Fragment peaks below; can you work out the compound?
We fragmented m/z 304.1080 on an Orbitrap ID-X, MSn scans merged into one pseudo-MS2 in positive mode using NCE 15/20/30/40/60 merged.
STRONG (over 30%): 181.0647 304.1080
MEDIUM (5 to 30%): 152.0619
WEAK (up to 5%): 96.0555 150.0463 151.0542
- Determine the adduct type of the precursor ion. [M+H]+
- What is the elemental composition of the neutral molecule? C18H13N3O2
- Proposed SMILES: O=C(Nc1ncccn1)C1c2ccccc2Oc2ccccc21
